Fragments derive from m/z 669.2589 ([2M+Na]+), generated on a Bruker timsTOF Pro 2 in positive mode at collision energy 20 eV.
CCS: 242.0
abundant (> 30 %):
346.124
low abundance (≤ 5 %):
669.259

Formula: C14H20F3NO4
